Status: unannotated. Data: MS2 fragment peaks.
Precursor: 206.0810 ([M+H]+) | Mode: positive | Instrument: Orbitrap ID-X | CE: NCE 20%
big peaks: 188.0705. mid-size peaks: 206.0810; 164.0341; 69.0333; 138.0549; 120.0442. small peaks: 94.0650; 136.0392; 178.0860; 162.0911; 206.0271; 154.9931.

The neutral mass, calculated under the [M+H]+ assumption, is 206.0810 - 1.0073 = 205.0737 Da.
A 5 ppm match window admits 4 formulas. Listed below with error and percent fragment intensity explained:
C9H13F2NS +0.2 ppm, 14%
C11H11NO3 -0.8 ppm, 99%
C6H12ClN5O +3.3 ppm, 10%
C5H12N5O2P +4.2 ppm, 23%
The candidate C11H11NO3 wins on explained fragment intensity; error -0.8 ppm, RDBE 7.
Fragment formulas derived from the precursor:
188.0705 C11H10NO2+, loss of water (H2O)
164.0341 C8H6NO3+, loss of C3H6
138.0549 C7H8NO2+, loss of C4H4O
120.0442 C7H6NO+, loss of C4H6O2
69.0333 C4H5O+, loss of C7H7NO2
The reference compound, O=C(O)c1cccc(NC(=O)C2CC2)c1, has the formula C11H11NO3.
